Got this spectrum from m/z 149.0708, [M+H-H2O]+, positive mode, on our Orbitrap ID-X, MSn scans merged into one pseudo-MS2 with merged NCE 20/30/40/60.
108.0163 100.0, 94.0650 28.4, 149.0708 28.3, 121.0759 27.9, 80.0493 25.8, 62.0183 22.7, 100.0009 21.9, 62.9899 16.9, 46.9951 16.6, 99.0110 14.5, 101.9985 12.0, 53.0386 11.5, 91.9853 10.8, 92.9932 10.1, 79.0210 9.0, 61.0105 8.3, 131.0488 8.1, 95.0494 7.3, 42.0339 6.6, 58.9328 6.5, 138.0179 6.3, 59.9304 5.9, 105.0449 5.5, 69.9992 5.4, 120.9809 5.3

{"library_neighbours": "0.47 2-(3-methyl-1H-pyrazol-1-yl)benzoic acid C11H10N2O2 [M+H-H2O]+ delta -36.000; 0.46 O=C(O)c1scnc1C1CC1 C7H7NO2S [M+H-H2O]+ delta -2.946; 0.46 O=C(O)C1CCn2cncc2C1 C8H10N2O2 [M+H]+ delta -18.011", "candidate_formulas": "C8H10N2O2 (-0.8 ppm)", "formula": "C8H10N2O2", "fragments": "121.0759 C7H9N2+, 105.0449 C6H5N2+", "groups": "carboxylic acid, pyrazole", "smiles": "OC(=O)c1cn(C)nc1C1CC1"}
